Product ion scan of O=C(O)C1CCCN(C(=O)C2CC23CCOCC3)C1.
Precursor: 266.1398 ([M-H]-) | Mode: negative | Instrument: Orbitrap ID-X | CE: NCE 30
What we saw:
Major, >30%:
222.1491 266.1390
Moderate, 5-30%:
124.0762 81.0704 154.0867 192.1385 93.0704 41.9981
